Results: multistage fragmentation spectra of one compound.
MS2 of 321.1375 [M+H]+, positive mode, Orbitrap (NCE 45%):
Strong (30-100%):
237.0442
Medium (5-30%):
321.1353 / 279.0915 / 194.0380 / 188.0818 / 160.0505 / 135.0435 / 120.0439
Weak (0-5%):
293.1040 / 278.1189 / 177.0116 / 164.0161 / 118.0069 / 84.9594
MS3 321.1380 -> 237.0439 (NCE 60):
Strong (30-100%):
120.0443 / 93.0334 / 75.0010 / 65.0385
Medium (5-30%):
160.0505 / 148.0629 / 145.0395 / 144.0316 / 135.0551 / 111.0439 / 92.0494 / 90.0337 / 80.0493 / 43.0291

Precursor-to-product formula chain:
C15H21N4O2S+ -(C6H12)-> C9H9N4O2S+
{"formula": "C15H20N4O2S", "smiles": "CCCSc1n[nH]c(=O)nc1Nc1ccccc1OC(C)C"}
